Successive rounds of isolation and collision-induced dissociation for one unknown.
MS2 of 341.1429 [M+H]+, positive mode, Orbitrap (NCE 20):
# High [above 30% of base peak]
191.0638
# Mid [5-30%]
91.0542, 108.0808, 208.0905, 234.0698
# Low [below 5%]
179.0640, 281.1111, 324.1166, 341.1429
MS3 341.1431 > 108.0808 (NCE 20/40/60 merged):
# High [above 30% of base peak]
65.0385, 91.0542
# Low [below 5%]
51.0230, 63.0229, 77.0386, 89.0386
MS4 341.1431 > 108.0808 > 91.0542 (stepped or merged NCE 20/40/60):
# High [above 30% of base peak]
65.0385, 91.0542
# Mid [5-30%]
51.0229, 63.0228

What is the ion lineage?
C18H21N4OS+ -(C11H11N3OS)-> C7H10N+ -(H3N)-> C7H7+
Formula	C18H20N4OS
Name	1-benzyl-3-{2-[5-(1-methyl-1H-pyrazol-4-yl)thiophen-2-yl]ethyl}urea
Smiles	Cn1cc(-c2ccc(CCNC(=O)NCc3ccccc3)s2)cn1
